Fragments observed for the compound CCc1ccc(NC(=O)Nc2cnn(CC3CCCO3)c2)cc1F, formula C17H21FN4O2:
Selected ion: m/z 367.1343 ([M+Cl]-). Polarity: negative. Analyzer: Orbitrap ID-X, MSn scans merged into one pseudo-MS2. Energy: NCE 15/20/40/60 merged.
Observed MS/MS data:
BIG PEAKS (> 30 %) at m/z 138.072; 331.158; 367.134.
MID-SIZE PEAKS (5–30 %) at m/z 123.049.
